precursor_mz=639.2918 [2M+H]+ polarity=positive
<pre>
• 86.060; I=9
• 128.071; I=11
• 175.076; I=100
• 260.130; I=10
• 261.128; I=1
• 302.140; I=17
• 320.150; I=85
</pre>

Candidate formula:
C17H21NO5
Can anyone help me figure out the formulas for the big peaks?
320.150 C17H22NO5+, 302.140 C17H20NO4+, 260.130 C15H18NO3+, 175.076 C11H11O2+, 128.071 C6H10NO2+, 86.060 C4H8NO+
Enter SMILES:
C1COCC(CC(=O)O)N1C(=O)c1cccc(C2CCOC2)c1
MS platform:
Bruker timsTOF Pro 2
CE:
40 eV
Collision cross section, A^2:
238.0
